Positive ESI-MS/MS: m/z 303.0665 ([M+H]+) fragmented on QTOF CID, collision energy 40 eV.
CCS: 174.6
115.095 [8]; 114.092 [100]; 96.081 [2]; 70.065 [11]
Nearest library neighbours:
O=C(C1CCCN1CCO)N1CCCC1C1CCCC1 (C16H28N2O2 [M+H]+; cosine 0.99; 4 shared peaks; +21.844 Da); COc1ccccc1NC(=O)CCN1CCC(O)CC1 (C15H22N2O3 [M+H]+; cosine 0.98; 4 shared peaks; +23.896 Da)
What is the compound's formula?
C13H16Cl2N2O2
If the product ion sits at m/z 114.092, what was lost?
C7H5Cl2NO
Are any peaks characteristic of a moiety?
70.065 = pyrrolinium (proline/pyrrolidine immonium)
Report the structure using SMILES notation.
C1CCC(C(=O)Nc2cc(Cl)cc(Cl)c2)N1CCO
Exam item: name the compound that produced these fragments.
N-(3,5-dichlorophenyl)-1-(2-hydroxyethyl)pyrrolidine-2-carboxamide
